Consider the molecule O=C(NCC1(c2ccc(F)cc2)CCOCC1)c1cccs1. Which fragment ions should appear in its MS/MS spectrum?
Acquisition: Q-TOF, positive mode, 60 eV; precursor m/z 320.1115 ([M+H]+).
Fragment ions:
82.995 11 C4H3S+
109.045 18 C7H6F+
110.990 100 C5H3OS+
112.986 5
127.054 2 C10H7+
146.053 3 C10H7F+
147.060 2 C10H8F+
Collision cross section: 170.4
